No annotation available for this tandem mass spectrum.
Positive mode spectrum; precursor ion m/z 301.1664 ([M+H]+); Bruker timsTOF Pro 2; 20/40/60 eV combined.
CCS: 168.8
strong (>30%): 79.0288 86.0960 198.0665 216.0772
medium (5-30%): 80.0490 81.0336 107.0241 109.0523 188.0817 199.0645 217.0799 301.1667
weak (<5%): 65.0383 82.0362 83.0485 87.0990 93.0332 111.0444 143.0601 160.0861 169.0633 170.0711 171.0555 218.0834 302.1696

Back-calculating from [M+H]+, 301.1664 - 1.0073 yields a neutral mass of 300.1591 Da.
formula_candidates=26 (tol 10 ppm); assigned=C16H20N4O2; error=+1.7 ppm; rdbe=9
Annotated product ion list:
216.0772 C11H10N3O2+, loss of piperidine (C5H11N)
198.0665 C11H8N3O+, loss of C5H13NO
188.0817 C10H10N3O+, loss of C6H11NO
107.0241 C5H3N2O+, loss of C11H18N2O
86.0960 C5H12N+, loss of C11H9N3O2
81.0336 C5H5O+, loss of C11H16N4O
79.0288 C4H3N2+, loss of C12H18N2O2
Give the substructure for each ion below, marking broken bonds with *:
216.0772 *C(CNC(=O)c1cnccn1)c1ccco1
107.0241 *C(=O)c1cnccn1
86.0960 *N1CCCCC1
81.0336 *C(*)c1ccco1
Identification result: N-[2-(furan-2-yl)-2-(piperidin-1-yl)ethyl]pyrazine-2-carboxamide (C16H20N4O2) with SMILES O=C(NCC(c1ccco1)N1CCCCC1)c1cnccn1.
